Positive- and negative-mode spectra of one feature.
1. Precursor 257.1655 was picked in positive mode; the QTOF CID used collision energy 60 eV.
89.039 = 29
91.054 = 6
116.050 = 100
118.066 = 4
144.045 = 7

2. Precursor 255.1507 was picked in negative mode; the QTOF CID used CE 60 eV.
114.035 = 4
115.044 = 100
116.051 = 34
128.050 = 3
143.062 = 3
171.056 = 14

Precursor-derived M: 256.1582 from 257.1655 as [M+H]+, 256.1580 from 255.1507 as [M-H]-.
FORMULA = C16H20N2O
FRAGMENTS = from the [M+H]+ precursor, 144.045 C9H6NO+; 118.066 C8H8N+; 116.050 C8H6N+
SMILES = CC(C)(CNC(=O)c1cccc2[nH]ccc12)C1CC1
